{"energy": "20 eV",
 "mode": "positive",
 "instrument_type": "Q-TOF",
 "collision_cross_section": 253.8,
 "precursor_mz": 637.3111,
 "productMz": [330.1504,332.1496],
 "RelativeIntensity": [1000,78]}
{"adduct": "[2M+Na]+", "neutral_mass": "307.1606", "formula": "C17H25NO2S"}
